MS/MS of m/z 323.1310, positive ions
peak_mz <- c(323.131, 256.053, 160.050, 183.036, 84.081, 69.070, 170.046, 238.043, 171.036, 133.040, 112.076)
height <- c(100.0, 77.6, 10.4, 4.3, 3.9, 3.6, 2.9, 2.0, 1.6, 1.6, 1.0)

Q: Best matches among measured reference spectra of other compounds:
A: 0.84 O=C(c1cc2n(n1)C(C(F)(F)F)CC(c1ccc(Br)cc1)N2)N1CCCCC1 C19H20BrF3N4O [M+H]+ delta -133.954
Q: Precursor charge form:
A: [M+H]+
Q: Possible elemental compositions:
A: C15H16F2N4O2 (-1.3 ppm), C14H20F2O6 (+2.9 ppm), C10H19FN6O3S (+4.3 ppm); 28 CHNOPSFCl formulas within 5 ppm
Q: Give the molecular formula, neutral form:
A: C15H16F2N4O2
Q: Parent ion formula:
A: C15H17F2N4O2+
Q: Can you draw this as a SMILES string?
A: O=C(c1ncn(-c2ccc(OC(F)F)cc2)n1)N1CCCCC1
Q: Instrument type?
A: Orbitrap ID-X
Q: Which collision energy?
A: stepped or merged NCE 20/60
